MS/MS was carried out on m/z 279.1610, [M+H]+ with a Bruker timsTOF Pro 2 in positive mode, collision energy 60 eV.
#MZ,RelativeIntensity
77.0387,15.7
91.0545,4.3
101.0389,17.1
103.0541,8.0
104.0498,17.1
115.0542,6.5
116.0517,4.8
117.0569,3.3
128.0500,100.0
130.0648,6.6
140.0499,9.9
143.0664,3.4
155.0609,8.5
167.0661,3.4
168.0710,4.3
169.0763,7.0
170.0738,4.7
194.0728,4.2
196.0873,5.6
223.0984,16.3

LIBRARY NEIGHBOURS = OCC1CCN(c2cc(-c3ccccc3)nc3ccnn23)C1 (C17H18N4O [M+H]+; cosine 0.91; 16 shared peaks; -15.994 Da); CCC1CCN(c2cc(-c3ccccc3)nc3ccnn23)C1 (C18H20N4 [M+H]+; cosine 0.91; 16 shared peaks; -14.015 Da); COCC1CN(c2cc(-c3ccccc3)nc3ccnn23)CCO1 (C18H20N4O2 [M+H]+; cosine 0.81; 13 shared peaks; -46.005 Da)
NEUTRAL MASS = 278.1531
CANDIDATE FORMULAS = C14H27FS2 (-0.4 ppm), C17H18N4 (+2.1 ppm), C13H26O4S (-5.2 ppm), C13H24ClFN2O (-8.6 ppm), C11H23ClN4O2 (+10.0 ppm); 15 CHNOPSFCl formulas within 10 ppm
FORMULA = C17H18N4
FRAGMENTS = 223.0984 C13H11N4+; 196.0873 C12H10N3+; 194.0728 C12H8N3+; 77.0387 C6H5+
DIAGNOSTIC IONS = 77.0387 = phenyl
SMILES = C1CC(C)CN1c1cc(-c2ccccc2)nc2ccnn12
NAME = 3-methyl-1-{5-phenylpyrazolo[1,5-a]pyrimidin-7-yl}pyrrolidine
